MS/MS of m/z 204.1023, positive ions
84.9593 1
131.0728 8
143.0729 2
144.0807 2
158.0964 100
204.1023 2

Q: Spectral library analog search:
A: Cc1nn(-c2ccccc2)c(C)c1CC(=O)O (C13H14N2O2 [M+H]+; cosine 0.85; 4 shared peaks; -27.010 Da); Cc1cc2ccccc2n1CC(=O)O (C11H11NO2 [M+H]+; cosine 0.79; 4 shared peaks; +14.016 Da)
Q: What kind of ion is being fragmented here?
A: [M+H]+
Q: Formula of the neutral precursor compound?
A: C12H13NO2
Q: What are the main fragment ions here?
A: 158.0964 C11H12N+; 131.0728 C9H9N+
Q: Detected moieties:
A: carboxylic acid; benzene ring; indole
Q: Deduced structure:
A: CC(C(=O)O)c1cn(C)c2ccccc12
Q: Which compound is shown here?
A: 2-(1-methyl-1H-indol-3-yl)propanoic acid
Q: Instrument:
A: Orbitrap ID-X
Q: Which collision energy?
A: NCE 30%
